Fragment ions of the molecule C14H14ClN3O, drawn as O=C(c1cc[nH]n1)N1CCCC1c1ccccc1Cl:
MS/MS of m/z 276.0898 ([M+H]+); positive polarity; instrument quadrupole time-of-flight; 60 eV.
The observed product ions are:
INTENSE (above 30% of base peak): m/z 95.0247 [C4H3N2O+] 115.0547 [C9H7+] 125.0157 [C7H6Cl+] 128.0624 [C10H8+] 129.0702 [C10H9+]
MODERATE (5-30%): m/z 89.0394 [C7H5+] 127.0548 [C10H7+] 130.0776 [C10H10+]
Ion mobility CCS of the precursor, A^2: 157.7
